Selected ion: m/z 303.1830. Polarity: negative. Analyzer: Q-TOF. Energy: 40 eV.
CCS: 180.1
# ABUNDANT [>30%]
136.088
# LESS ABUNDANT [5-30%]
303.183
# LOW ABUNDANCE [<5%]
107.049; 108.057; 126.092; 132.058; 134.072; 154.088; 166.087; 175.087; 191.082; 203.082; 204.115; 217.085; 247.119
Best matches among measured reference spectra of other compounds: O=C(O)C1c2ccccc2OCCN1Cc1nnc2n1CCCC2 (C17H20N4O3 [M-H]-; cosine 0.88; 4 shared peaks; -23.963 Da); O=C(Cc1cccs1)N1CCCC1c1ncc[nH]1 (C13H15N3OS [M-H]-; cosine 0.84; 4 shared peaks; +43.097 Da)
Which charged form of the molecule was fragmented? [M-H]-
Exact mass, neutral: 304.1899
Formula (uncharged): C16H24N4O2
What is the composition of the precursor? C16H23N4O2-
Major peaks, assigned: 136.088 C7H10N3-, 126.092 C7H12NO-, 108.057 C5H6N3-
Rings/DBs: 7
Structure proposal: CC(C)c1nccnc1NC(=O)C1CC(=O)N(C(C)(C)C)C1
